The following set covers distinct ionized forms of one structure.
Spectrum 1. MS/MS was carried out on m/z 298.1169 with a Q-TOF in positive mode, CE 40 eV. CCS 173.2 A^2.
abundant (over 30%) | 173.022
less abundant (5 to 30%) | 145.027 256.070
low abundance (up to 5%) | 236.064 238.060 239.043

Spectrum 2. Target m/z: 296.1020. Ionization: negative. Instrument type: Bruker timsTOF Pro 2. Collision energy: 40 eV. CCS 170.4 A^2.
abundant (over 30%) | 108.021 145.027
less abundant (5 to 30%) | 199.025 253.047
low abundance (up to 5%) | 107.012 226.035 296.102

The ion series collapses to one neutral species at 297.1096 from 298.1169 as [M+H]+; 297.1093 from 296.1020 as [M-H]-.
1. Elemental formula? C14H14F3N3O
2. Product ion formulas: from the [M-H]- precursor, 253.047 C11H6F3N3O-, 145.027 C7H4F3-, 108.021 C4H2N3O-
3. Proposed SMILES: CC(C)n1cc(NC(=O)c2cccc(C(F)(F)F)c2)cn1
4. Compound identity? N-[1-(propan-2-yl)-1H-pyrazol-4-yl]-3-(trifluoromethyl)benzamide
